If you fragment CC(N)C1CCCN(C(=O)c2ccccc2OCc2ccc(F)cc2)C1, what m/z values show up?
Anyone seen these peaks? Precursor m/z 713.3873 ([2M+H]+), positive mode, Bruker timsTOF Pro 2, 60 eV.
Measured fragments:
# minor [below 5%]
229.0653
# intermediate [5-30%]
112.1112; 121.0271; 129.1408; 164.0699; 237.1766
# dominant [above 30% of base peak]
109.0452
